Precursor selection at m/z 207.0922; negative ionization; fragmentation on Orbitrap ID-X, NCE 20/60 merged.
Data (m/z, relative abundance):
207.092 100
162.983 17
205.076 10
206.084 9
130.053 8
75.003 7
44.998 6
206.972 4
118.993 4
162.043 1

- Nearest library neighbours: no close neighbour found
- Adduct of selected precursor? [M-H]-
- Write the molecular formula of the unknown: C14H12N2
- Formula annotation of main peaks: 130.053 C8H6N2-
- What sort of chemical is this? Organoheterocyclic compounds / Benzimidazoles
- Natural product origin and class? Alkaloids / Anthranilic acid alkaloids / Phenazine alkaloids
- Identify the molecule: Bendazol
- SMILES: c1ccc(Cc2nc3ccccc3[nH]2)cc1
- From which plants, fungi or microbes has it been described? Illicium verum
